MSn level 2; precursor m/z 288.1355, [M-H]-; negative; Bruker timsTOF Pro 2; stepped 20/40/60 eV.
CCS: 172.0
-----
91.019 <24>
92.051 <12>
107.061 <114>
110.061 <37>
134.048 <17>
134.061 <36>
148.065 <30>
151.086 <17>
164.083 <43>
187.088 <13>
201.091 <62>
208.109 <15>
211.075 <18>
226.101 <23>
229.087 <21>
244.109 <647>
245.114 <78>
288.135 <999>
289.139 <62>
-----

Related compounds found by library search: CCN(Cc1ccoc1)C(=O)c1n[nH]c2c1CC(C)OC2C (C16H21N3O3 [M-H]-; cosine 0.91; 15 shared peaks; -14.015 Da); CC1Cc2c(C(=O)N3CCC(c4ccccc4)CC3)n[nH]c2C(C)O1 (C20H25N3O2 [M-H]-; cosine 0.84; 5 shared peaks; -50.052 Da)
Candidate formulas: C15H19N3O3 (+0.5 ppm), C9H21F2N3O5 (-7.4 ppm), C13H16FN7 (-8.1 ppm), C13H18F3N3O (+8.9 ppm); 20 CHNOPSFCl formulas within 10 ppm
From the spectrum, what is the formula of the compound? C15H19N3O3
Ion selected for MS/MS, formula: C15H18N3O3-
Groups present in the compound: amide; furan; pyrazole
Output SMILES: CC1Cc2c(C(=O)N(C)Cc3ccoc3)n[nH]c2C(C)O1
